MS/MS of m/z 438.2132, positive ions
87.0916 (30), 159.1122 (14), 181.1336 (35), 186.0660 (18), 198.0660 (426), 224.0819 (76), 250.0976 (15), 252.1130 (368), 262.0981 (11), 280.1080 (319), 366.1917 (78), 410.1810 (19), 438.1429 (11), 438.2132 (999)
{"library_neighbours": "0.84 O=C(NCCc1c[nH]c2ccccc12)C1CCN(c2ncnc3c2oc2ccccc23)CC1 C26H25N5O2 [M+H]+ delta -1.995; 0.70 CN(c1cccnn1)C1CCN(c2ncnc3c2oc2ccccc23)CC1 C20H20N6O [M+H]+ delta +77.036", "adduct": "[M+H]+", "neutral_mass": "437.2063", "formula": "C23H27N5O4", "precursor_ion": "C23H28N5O4+", "fragments": "366.1917 C20H24N5O2+; 280.1080 C16H14N3O2+; 252.1130 C15H14N3O+; 224.0819 C13H10N3O+; 198.0660 C11H8N3O+; 181.1336 C10H17N2O+; 87.0916 C4H11N2+", "smiles": "CCOC(=O)N1CCN(C(=O)C2CCN(c3ncnc4c3oc3ccccc34)CC2)CC1", "instrument": "Orbitrap ID-X", "collision_energy": "NCE 20/45/60 merged"}
